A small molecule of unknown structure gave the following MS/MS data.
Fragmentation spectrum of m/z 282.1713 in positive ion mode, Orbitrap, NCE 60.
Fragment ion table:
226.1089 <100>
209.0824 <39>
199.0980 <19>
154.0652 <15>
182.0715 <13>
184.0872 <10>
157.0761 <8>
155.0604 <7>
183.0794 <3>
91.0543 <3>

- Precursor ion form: [M+H]+
- What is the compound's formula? C16H19N5
- Translate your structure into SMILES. Cc1ccc(-c2nn(C(C)(C)C)c3ncnc(N)c23)cc1
